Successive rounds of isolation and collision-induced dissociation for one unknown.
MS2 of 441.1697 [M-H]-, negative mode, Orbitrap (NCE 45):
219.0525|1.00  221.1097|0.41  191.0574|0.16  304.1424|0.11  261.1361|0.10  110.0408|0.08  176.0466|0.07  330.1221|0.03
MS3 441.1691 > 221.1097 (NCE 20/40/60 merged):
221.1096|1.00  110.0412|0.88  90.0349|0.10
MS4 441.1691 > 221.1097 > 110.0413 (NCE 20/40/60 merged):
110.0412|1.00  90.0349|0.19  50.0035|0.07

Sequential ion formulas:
C21H22FN6O4- -(C9H8N4O3)-> C12H14FN2O- -(C6H9NO)-> C6H5FN-
{"formula": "C21H23FN6O4", "smiles": "Cn1c(=O)[nH]c(=O)c2[nH]c(CCC(=O)N3CCC(C(=O)Nc4cccc(F)c4)CC3)nc21"}
